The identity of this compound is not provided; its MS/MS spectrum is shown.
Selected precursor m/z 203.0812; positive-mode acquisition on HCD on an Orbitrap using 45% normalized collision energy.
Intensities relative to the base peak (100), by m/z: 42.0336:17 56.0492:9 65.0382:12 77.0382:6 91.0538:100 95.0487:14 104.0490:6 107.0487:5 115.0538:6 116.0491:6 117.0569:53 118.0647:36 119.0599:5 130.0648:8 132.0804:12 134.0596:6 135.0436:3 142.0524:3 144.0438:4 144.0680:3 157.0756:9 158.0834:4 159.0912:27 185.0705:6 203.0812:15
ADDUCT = [M+H]+
FORMULA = C11H10N2O2
GROUPS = carboxylic acid, benzene ring, pyrazole
SMILES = c1cnn(-c2ccc(C(=O)O)cc2)c1C
